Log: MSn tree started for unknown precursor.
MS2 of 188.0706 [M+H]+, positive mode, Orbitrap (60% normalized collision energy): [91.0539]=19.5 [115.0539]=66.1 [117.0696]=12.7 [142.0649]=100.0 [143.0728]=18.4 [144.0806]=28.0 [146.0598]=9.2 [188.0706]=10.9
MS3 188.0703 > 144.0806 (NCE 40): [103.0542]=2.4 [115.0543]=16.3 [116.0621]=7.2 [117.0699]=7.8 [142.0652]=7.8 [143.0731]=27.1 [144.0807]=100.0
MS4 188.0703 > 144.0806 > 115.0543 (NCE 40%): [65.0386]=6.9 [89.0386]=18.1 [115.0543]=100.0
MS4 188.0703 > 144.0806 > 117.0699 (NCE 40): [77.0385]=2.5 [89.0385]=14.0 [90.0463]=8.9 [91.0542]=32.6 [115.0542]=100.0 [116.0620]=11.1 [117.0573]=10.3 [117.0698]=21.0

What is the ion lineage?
C11H10NO2+ -(CO2)-> C10H10N+ -(CH3N)-> C9H7+
C11H10NO2+ -(CO2)-> C10H10N+ -(CHN)-> C9H9+
Chemical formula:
C11H9NO2
Please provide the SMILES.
Cc1cc2cccc(C(=O)O)c2cn1
